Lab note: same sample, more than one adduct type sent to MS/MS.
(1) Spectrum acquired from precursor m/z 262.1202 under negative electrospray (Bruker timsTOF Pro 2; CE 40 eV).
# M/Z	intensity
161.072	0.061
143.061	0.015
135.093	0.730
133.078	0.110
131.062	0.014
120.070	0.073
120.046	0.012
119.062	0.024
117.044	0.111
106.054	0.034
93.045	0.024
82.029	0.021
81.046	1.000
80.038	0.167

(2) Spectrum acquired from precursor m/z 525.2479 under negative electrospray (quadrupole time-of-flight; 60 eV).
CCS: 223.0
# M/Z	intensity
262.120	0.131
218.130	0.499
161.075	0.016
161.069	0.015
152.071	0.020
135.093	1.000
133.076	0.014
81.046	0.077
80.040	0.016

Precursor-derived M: 263.1275 from 262.1202 as [M-H]-; 263.1276 from 525.2479 as [2M-H]-.
{"formula": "C13H17N3O3", "fragments": "from the [M-H]- precursor, 135.093 C8H11N2-, 133.078 C8H9N2-, 117.044 C7H5N2-, 81.046 C4H5N2-, 80.038 C4H4N2-", "smiles": "c1ncc(C2C(C(=O)O)CCC(=O)N2C2CC2)n1C"}
